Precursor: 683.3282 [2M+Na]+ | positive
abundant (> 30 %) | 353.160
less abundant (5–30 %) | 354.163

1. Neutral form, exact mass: 330.1692
2. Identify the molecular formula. C17H22N4O3
3. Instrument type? Bruker timsTOF Pro 2
4. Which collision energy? 60 eV
5. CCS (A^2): 253.3
